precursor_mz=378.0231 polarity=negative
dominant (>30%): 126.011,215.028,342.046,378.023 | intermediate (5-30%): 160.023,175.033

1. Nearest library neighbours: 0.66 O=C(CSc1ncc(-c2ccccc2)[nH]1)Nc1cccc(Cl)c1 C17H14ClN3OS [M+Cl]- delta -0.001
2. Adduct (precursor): [M+Cl]-
3. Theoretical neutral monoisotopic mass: 343.0546
4. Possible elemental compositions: C15H10FN5O2S (-0.7 ppm), C11H16Cl2F5NO (+2.3 ppm), C17H14ClN3OS (-2.7 ppm), C10H16ClF5NO2P (+2.8 ppm); 50 CHNOPSFCl formulas within 5 ppm
5. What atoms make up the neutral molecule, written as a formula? C17H14ClN3OS
6. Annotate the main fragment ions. 342.046 C17H13ClN3OS-, 215.028 C11H7N2OS-, 160.023 C9H6NS-, 126.011 C6H5ClN-
7. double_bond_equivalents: 12
8. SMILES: O=C(NCc1ccnc(-c2cccs2)c1)Nc1ccccc1Cl
9. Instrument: Orbitrap ID-X, MSn scans merged into one pseudo-MS2
10. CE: merged NCE 15/20/40/60
